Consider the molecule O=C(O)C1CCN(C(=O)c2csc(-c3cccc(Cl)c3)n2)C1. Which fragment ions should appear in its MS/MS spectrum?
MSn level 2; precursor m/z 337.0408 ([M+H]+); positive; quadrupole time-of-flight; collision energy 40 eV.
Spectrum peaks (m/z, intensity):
150.0116:4 159.0145:3 193.9833:30 221.9782:100 239.9891:6
